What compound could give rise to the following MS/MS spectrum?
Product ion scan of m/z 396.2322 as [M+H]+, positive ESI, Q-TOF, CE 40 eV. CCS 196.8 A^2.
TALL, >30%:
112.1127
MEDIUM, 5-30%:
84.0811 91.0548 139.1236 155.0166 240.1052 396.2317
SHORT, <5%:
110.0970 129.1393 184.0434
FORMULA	C20H33N3O3S
SMILES	C(C(C)C)C(NS(=O)(=O)c1ccc(C)cc1)C(=O)NC1CCN(CC)CC1
